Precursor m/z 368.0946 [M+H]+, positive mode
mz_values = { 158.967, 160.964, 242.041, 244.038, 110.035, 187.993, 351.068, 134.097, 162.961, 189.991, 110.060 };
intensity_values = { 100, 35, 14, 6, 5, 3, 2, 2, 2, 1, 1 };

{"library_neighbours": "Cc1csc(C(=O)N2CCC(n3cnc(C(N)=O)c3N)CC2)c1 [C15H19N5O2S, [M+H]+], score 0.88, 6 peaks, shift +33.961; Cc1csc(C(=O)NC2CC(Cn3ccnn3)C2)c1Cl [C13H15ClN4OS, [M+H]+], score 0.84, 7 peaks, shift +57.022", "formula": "C15H18ClN5O2S", "fragments": "242.041 C11H13ClNOS+; 187.993 C7H7ClNOS+; 158.967 C6H4ClOS+; 110.035 C4H4N3O+", "smiles": "Cc1csc(C(=O)N2CCC(n3cnc(C(N)=O)c3N)CC2)c1Cl", "name": "5-amino-1-[1-(3-chloro-4-methylthiophene-2-carbonyl)piperidin-4-yl]-1H-imidazole-4-carboxamide", "instrument": "Bruker timsTOF Pro 2", "collision_energy": "40 eV", "ccs": "187.7"}
